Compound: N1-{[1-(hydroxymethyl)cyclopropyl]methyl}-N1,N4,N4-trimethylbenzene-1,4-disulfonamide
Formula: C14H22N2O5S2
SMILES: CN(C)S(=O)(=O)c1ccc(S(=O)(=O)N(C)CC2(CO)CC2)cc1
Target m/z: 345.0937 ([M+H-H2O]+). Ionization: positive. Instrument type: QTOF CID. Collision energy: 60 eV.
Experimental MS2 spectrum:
67.054 (107) 68.049 (525) 74.015 (269) 75.023 (1000) 77.038 (261) 79.054 (77) 80.049 (92) 81.057 (114) 82.065 (124) 91.054 (78) 92.017 (60) 93.058 (62) 96.081 (271) 104.050 (113) 105.056 (103) 108.081 (140)
Collision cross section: 178.8
